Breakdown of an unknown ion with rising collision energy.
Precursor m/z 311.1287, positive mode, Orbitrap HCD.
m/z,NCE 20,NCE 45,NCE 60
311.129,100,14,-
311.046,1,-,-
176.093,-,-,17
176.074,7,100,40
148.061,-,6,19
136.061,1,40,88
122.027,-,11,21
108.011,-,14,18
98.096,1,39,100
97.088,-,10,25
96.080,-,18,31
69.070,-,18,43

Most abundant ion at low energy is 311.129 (C12H19N6O2S+); at high energy it is 98.096 (C6H12N+).
{"adduct": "[M+H]+", "formula": "C12H18N6O2S", "smiles": "CS(=O)(=O)N1CCC(CNc2ncnc3[nH]ncc23)CC1"}
